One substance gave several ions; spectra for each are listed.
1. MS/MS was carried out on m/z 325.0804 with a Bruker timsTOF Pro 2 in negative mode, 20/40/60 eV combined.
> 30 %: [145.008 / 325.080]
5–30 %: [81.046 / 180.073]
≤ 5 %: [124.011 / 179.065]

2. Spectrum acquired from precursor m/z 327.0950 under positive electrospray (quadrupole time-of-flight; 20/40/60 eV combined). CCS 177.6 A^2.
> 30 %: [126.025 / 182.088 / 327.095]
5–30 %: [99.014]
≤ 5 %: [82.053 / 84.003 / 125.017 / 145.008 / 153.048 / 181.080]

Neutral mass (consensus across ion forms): 326.0877 from 325.0804 as [M-H]-; 326.0877 from 327.0950 as [M+H]+
1. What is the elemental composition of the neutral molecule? C13H18N4O2S2
2. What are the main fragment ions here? from the [M-H]- precursor, 180.073 C9H12N2S-, 179.065 C9H11N2S-, 145.008 C4H5N2O2S-, 81.046 C4H5N2-
3. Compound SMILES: CCC1CCc2nc(NS(=O)(=O)c3cnn(C)c3)sc2C1
4. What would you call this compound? N-(6-ethyl-4,5,6,7-tetrahydro-1,3-benzothiazol-2-yl)-1-methyl-1H-pyrazole-4-sulfonamide
